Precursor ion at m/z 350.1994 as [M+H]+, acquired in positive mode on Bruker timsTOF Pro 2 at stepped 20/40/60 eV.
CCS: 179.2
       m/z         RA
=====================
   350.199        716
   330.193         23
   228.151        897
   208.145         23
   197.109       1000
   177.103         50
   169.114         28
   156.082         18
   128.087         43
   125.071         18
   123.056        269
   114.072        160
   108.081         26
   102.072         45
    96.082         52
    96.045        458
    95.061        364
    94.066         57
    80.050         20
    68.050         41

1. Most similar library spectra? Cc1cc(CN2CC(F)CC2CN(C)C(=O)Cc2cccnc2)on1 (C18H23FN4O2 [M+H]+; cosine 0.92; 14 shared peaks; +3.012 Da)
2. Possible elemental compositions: C18H28N3O2P (+0.6 ppm), C17H24FN5O2 (+2.1 ppm), C15H29FN3O3P (-2.7 ppm); 30 CHNOPSFCl formulas within 10 ppm
3. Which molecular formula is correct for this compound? C17H24FN5O2
4. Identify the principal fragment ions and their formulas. 228.151 C11H19FN3O+, 197.109 C10H14FN2O+, 177.103 C10H13N2O+, 128.087 C7H11FN+, 123.056 C6H7N2O+, 114.072 C6H9FN+, 102.072 C5H9FN+, 96.082 C6H10N+
5. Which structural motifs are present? amide, tertiary amine, pyrrolidine, pyrazole
6. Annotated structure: Cc1cc(CC(=O)N(C)CC2CC(F)CN2Cc2cc(C)no2)n[nH]1
